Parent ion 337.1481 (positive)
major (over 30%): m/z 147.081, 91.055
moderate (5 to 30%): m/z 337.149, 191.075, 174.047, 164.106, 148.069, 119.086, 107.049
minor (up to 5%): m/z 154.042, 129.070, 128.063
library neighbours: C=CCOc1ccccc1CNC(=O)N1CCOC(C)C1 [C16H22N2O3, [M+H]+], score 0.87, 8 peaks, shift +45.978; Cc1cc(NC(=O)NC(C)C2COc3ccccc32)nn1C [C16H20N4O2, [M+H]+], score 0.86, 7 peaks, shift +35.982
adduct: [M+H]+
candidate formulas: C11H24N6O2S2 (+1.8 ppm), C16H18F2N4O2 (+3.1 ppm), C16H27ClFO2P (-3.9 ppm), C9H15F3N10O (+7.7 ppm); 52 CHNOPSFCl formulas within 10 ppm
formula: C16H18F2N4O2
precursor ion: C16H19F2N4O2+
fragments: 174.047 C6H6F2N3O+; 148.069 C5H8F2N3+; 119.086 C9H11+
smiles: CC(NC(=O)Nc1ccn(CC(F)F)n1)C1COc2ccccc21
instrument: Bruker timsTOF Pro 2
collision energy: stepped 20/40/60 eV
ccs: 174.1
